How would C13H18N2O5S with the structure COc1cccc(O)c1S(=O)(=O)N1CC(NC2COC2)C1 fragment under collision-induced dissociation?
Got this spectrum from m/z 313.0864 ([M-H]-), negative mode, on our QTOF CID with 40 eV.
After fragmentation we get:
80.026 = 3 <C5H4O->;
92.027 = 20 <C6H4O->;
93.035 = 9 <C6H5O->;
108.022 = 100 <C6H4O2->;
121.030 = 67 <C7H5O2->;
123.046 = 91 <C7H7O2->;
124.017 = 17;
187.007 = 13 <C7H7O4S->
CCS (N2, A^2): 168.1
